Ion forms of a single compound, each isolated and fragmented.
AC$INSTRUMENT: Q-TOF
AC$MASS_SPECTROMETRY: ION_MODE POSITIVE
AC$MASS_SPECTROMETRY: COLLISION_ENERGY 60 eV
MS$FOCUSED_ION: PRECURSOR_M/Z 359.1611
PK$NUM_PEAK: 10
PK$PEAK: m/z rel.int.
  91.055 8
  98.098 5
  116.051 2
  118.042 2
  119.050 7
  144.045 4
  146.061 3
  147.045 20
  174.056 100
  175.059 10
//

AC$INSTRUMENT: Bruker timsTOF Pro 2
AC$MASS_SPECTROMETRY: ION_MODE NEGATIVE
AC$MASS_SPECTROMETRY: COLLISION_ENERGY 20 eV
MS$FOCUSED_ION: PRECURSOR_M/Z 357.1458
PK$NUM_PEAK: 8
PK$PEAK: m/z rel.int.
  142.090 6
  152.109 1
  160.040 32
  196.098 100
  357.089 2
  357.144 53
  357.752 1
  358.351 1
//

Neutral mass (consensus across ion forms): 358.1538 from 359.1611 as [M+H]+; 358.1531 from 357.1458 as [M-H]-
- Formula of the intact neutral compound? C19H22N2O5
- Exercise: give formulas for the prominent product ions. from the [M-H]- precursor, 196.098 C10H14NO3-; 160.040 C9H6NO2-
- What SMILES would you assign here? Cc1ccc2c(c1)C(=O)N(CCC(=O)NC1(C(=O)O)CCCCC1)C2=O
- Name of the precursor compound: 1-[3-(5-methyl-1,3-dioxo-2,3-dihydro-1H-isoindol-2-yl)propanamido]cyclohexane-1-carboxylic acid
